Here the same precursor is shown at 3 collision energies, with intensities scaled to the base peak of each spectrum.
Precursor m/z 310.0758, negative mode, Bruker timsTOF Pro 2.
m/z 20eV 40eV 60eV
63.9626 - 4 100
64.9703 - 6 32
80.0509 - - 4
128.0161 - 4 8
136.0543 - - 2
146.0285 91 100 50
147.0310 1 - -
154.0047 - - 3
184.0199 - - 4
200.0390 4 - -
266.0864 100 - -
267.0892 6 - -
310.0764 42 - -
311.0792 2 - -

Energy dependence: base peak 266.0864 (C13H16NO3S-) at low CE -> 63.9626 (O2S-) at high CE.
{"adduct": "[M-H]-", "fragments": "266.0864 C13H16NO3S-; 146.0285 C5H8NO2S-; 64.9703 HO2S-; 63.9626 O2S-", "formula": "C14H17NO5S", "smiles": "COCc1cc(C(=O)O)cc(S(=O)(=O)NC2C=CCC2)c1"}
